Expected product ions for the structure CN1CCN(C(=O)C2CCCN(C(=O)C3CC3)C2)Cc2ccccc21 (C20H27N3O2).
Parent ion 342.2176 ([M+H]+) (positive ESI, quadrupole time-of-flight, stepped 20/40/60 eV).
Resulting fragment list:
# s (above 30% of base peak)
342.218 [C20H28N3O2+]
# m (5-30%)
84.081 [C5H10N+],112.077 [C6H10NO+],134.097 [C9H12N+],138.093 [C8H12NO+],146.098 [C10H12N+],152.108 [C9H14NO+],180.103 [C10H14NO2+],223.145 [C12H19N2O2+]
# w (below 5%)
131.074 [C9H9N+],132.080 [C9H10N+],135.094 [C8H11N2+],155.119 [C8H15N2O+],162.116 [C10H14N2+],163.124 [C10H15N2+],197.129 [C10H17N2O2+],203.119 [C12H15N2O+],274.192 [C16H24N3O+],324.208 [C20H26N3O+]
Ion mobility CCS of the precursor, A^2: 175.2
